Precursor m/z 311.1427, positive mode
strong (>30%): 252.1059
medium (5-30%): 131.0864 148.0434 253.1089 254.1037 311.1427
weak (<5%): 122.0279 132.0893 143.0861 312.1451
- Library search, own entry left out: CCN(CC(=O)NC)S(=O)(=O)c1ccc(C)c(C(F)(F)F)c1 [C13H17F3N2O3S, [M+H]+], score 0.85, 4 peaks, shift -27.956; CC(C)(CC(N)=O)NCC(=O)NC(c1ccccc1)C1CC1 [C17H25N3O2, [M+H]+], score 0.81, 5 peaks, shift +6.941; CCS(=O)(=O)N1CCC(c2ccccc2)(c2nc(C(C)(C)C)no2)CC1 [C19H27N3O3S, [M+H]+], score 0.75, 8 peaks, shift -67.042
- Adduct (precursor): [M+H]+
- Formula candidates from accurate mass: C13H16F2N6O (+0.2 ppm), C15H22N2O3S (+1.0 ppm), C11H21F2N4O2P (-5.1 ppm); 38 CHNOPSFCl formulas within 10 ppm
- What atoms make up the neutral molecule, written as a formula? C15H22N2O3S
- Structure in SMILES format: CCS(=O)(=O)N1CCC(C(=O)NC)(c2ccccc2)CC1
- Instrument: Bruker timsTOF Pro 2
- Which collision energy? 20 eV
- CCS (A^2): 167.0
